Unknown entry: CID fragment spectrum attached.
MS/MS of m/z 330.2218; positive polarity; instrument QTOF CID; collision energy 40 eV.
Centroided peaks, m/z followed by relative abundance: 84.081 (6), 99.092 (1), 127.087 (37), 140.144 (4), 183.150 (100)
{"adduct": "[M+H]+", "formula": "C16H31N3O2S", "smiles": "CC(C)CN1CCCC1CNC(=O)N1CCS(=O)CC(C)C1", "name": "6-methyl-N-{[(2R)-1-(2-methylpropyl)pyrrolidin-2-yl]methyl}-1-oxo-1lambda4,4-thiazepane-4-carboxamide"}
